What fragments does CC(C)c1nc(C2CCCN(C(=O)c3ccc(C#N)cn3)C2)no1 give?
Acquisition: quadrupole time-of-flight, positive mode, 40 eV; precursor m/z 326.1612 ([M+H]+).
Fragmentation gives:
strong (>30%): 256.1198 238.1095 131.0245 109.0766 103.0296
medium (5-30%): 239.1031 227.0936 121.0403
weak (<5%): 82.0656 76.0190
CCS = 180.8
